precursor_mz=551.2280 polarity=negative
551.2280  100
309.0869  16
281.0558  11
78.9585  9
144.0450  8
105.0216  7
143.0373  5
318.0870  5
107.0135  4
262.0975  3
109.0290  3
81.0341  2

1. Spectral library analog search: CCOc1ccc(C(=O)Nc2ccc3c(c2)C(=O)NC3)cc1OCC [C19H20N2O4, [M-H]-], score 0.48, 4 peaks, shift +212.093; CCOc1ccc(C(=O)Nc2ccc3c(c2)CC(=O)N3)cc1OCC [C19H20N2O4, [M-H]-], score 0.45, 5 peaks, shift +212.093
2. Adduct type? [M-H]-
3. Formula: C32H32N4O5
4. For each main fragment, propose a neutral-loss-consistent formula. 318.0870 C18H12N3O3-; 309.0869 C17H13N2O4-; 281.0558 C15H9N2O4-; 144.0450 C9H6NO-; 107.0135 C6H3O2-
5. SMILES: Cc1ccc(NC(=O)c2ccc3c(c2)OCCO3)cc1NC(=O)c1ccc2nc(OCCN3CCCC3)ccc2c1
6. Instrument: Orbitrap ID-X
7. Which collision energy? NCE 20/60 merged
